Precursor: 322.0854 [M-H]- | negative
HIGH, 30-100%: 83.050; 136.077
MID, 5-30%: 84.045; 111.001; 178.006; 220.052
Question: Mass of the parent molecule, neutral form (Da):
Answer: 323.0924
Question: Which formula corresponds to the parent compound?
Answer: C16H18ClNO4
Question: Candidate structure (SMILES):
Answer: O=C(O)C1CC1C(=O)NC1(c2ccc(Cl)cc2)CCOCC1
Question: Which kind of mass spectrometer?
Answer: Bruker timsTOF Pro 2
Question: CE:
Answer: 60 eV
Question: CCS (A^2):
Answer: 185.2
